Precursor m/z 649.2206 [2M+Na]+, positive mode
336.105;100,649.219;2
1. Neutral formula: C13H14F3N5O
2. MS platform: Bruker timsTOF Pro 2
3. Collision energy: 20/40/60 eV combined
4. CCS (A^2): 242.1
